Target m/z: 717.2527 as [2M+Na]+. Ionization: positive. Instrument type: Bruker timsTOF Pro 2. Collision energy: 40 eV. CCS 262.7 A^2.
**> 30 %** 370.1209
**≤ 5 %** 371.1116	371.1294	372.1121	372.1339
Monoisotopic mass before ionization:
347.1304
So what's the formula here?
C17H21N3O3S
